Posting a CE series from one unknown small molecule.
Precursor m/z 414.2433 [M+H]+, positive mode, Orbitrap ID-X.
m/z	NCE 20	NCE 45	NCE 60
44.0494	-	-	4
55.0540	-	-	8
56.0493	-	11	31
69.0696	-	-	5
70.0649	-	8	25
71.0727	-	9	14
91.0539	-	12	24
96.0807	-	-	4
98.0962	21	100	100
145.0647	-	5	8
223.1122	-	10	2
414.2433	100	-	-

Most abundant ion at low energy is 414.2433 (C28H32NO2+); at high energy it is 98.0962 (C6H12N+).
1. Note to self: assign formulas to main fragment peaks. 98.0962 C6H12N+; 91.0539 C7H7+; 71.0727 C4H9N+; 70.0649 C4H8N+; 56.0493 C3H6N+
2. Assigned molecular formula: C28H31NO2
3. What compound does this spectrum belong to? Lasofoxifene
4. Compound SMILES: C1CCCN1CCOc1ccc(C2c3ccc(O)cc3CCC2c2ccccc2)cc1
